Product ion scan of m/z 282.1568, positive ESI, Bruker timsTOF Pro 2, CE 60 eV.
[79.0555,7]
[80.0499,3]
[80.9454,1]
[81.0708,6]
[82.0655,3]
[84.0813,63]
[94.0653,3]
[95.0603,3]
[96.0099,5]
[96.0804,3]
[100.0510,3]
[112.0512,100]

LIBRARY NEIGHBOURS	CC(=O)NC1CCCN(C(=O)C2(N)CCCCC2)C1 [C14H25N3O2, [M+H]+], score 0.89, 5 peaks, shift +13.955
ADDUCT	[M+H]+
NEUTRAL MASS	281.1488
CANDIDATE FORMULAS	C12H19N5O3 (+2.6 ppm), C12H27NO2S2 (+4.3 ppm), C11H23NO7 (+7.4 ppm), C12H22ClF2N3 (+8.9 ppm); 12 CHNOPSFCl formulas within 10 ppm
FORMULA	C12H19N5O3
FRAGMENTS	112.0512 C4H6N3O+, 96.0099 C4H2NO2+, 84.0813 C5H10N+, 81.0708 C6H9+, 79.0555 C6H7+
SMILES	Cn1cnn(CC(=O)N2CCCCC2CC(N)=O)c1=O
NAME	2-{1-[2-(4-methyl-5-oxo-4,5-dihydro-1H-1,2,4-triazol-1-yl)acetyl]piperidin-2-yl}acetamide
